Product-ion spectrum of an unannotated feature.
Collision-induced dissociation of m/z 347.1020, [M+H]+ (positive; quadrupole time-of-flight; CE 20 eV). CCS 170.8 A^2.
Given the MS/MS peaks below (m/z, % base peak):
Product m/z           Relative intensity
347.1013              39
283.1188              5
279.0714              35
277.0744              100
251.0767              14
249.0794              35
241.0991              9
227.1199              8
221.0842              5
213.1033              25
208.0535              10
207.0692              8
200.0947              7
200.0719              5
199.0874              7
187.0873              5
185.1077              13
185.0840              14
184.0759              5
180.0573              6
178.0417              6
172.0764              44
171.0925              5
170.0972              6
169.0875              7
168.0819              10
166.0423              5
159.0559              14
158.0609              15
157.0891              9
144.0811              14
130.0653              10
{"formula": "C15H15ClN6O2", "groups": "amide; benzene ring; aryl chloride", "name": "3-(5-chloro-3-methyl-1,2-oxazol-4-yl)-N-{3-[(2H-1,2,3,4-tetrazol-5-yl)methyl]phenyl}propanamide", "smiles": "Cc1noc(Cl)c1CCC(=O)Nc1cccc(Cc2nn[nH]n2)c1"}
